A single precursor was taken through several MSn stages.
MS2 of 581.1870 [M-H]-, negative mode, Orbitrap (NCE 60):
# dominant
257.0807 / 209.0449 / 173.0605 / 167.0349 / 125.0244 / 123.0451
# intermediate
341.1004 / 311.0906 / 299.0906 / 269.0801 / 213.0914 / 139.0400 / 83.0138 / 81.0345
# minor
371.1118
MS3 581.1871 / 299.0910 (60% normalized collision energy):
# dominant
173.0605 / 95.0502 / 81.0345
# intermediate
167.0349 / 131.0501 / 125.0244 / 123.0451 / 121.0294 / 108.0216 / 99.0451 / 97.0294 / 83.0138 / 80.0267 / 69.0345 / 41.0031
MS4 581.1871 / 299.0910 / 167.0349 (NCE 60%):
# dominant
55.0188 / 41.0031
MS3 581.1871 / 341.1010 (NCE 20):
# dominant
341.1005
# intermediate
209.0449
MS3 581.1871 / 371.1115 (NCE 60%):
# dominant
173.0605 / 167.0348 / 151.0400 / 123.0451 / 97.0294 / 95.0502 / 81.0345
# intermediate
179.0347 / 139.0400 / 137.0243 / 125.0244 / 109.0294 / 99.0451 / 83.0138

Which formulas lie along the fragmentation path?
C27H33O14-, minus C10H18O9 gives C17H15O5-
C27H33O14-, minus C8H16O8 gives C19H17O6-
C27H33O14-, minus C7H14O7 gives C20H19O7-
- Elemental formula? C27H34O14
- What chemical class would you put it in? Linear 1,3-diarylpropanoids / Chalcones and dihydrochalcones
- In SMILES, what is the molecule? O=C(CCc1ccccc1)c1c(O)c(C2OC(CO)C(O)C(O)C2O)c(O)c(C2OC(CO)C(O)C(O)C2O)c1O
